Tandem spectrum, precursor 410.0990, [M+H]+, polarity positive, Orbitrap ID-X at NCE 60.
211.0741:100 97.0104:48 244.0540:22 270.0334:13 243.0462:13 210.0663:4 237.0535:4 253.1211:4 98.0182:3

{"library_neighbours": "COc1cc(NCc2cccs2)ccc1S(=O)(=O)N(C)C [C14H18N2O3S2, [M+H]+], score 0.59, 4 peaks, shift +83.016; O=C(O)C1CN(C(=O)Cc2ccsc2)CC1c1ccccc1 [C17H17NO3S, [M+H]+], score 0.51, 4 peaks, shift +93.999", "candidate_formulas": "C21H19N3O2S2 (-0.4 ppm), C14H17F2N3O9 (-3.8 ppm), C15H16ClN7O5 (+3.9 ppm), C13H23F3NO6PS (-4.5 ppm); 100 CHNOPSFCl formulas within 5 ppm", "formula": "C21H19N3O2S2", "groups": "amide; lactam; benzene ring; pyridine; thiophene", "smiles": "CC(C)N1C(=O)c2cccnc2Sc2cc(NC(=O)Cc3ccsc3)ccc21"}
